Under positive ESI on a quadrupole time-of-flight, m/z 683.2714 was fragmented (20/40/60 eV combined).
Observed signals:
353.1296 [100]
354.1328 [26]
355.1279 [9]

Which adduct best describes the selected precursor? [2M+Na]+. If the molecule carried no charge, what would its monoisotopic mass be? 330.1402. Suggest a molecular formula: C18H22N2O2S. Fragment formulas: 353.1296 C18H22N2NaO2S+. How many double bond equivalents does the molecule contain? 9.
